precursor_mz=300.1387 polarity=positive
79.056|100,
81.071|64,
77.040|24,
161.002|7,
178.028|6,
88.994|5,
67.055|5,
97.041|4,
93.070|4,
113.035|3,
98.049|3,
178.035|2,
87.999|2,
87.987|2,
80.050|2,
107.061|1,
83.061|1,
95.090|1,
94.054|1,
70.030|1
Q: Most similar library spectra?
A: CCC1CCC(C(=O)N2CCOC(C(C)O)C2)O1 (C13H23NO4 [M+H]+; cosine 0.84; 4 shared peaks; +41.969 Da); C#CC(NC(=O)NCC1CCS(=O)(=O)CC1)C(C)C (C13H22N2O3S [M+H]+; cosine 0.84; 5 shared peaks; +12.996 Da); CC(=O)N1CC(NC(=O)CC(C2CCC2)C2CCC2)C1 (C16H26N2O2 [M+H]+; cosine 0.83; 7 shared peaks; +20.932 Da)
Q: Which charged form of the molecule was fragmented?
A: [M+H]+
Q: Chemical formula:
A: C13H21N3O3S
Q: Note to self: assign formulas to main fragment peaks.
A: 178.028 C4H8N3O3S+, 161.002 C4H5N2O3S+, 81.071 C6H9+, 79.056 C6H7+, 77.040 C6H5+
Q: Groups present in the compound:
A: sulfonamide
Q: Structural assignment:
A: Cc1onc(N)c1S(=O)(=O)NC(C1CCC1)C1CCC1
Q: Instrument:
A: Bruker timsTOF Pro 2
Q: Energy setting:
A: 60 eV
Q: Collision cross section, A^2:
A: 169.8
